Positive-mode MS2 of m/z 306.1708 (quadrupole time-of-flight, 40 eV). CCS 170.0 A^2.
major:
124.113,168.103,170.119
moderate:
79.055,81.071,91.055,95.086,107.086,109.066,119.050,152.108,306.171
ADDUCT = [M+H]+
FORMULA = C17H23NO4
SMILES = O=C(C1CC2OC1C1CC21)N1CC2CCCCC2(C(=O)O)C1
